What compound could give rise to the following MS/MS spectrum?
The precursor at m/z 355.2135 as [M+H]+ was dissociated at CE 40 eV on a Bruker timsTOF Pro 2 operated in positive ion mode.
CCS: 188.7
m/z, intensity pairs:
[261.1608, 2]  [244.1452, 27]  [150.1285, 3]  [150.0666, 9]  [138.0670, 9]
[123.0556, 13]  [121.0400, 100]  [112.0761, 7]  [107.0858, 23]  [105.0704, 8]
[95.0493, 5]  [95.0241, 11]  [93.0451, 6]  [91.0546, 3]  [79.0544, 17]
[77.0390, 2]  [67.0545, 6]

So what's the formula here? C20H26N4O2
Which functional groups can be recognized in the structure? amide, piperidine, pyrazole
Identify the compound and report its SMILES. C=Cn1nccc1C(=O)N1CCC2CCC(NC(=O)C34CC(C3)C4)C1C2
Name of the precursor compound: N-[2-(1-ethenyl-1H-pyrazole-5-carbonyl)-2-azabicyclo[3.3.1]nonan-8-yl]bicyclo[1.1.1]pentane-1-carboxamide
